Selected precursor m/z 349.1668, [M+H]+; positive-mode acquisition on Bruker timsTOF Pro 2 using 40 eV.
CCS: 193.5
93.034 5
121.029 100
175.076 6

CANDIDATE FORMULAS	C16H29Cl2F3 (-0.9 ppm), C20H20N4O2 (+2.6 ppm), C15H26FN2O4P (-5.5 ppm), C11H26ClFN4O5 (+5.6 ppm), C17H24N4O2S (-7.1 ppm); 60 CHNOPSFCl formulas within 10 ppm
FORMULA	C20H20N4O2
SMILES	Cc1n[nH]c(-c2ccccc2NC(=O)c2ccc(OCC3CC3)cc2)n1
